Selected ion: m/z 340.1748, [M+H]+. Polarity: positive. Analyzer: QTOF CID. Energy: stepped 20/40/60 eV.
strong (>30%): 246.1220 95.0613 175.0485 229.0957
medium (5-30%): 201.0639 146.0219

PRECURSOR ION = C16H21F3N5+
FORMULA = C16H20F3N5
GROUPS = secondary amine; aniline nitrogen; pyridine; piperidine; pyrazole; trifluoromethyl
SMILES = Cc1n[nH]cc1CNC1CCN(c2ccc(C(F)(F)F)cn2)CC1
